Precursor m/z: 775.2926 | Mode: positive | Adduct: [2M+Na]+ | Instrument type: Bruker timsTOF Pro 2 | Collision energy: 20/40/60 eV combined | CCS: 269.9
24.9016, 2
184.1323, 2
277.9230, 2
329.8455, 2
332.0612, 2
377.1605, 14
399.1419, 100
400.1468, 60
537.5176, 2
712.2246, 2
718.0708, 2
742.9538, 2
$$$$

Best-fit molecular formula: C21H20N4O3. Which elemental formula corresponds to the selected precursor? C42H40N8NaO6+. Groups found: amide, benzene ring, pyrazole. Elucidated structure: n1(-c2cc(C)cc(C)c2)nc(C)cc1NC(=O)c1cccc2c1oc(=O)n2C.
